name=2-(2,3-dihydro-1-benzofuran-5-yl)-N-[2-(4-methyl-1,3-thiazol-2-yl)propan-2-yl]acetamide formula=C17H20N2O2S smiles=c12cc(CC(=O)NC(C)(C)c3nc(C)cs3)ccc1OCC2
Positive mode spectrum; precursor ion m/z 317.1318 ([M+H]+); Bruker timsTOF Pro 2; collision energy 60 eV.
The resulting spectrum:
- HIGH [>30%]: 133.0655 [C9H9O+] / 140.0536 [C7H10NS+]
- MID [5-30%]: 73.0117 / 100.0222 [C4H6NS+] / 105.0708 [C8H9+] / 112.0221
- LOW [<5%]: 68.0505 [C4H6N+] / 72.0039 / 77.0394 [C6H5+] / 79.0550 [C6H7+] / 103.0552 [C8H7+]
CCS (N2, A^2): 176.0
